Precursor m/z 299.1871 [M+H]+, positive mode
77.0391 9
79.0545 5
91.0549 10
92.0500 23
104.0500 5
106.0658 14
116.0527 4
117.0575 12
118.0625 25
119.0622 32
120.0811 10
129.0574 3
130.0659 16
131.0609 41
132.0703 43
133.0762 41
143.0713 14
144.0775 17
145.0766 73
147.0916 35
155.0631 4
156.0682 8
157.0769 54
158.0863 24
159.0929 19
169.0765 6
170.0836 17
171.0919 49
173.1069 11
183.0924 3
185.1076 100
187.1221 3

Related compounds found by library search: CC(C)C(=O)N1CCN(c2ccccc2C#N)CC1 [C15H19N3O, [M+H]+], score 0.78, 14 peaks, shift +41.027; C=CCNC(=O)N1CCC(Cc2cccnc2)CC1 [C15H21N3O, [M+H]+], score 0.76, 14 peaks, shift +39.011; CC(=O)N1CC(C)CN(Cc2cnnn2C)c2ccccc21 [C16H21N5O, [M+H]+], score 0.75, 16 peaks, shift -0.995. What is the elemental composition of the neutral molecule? C17H22N4O. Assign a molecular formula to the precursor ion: C17H23N4O+. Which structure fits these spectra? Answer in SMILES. C(C1CC1)N1CCN(Cc2nnc(CC)o2)c2ccccc21. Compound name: 1-(cyclopropylmethyl)-4-[(5-ethyl-1,3,4-oxadiazol-2-yl)methyl]-1,2,3,4-tetrahydroquinoxaline. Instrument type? Bruker timsTOF Pro 2. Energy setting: 60 eV. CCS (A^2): 169.8.
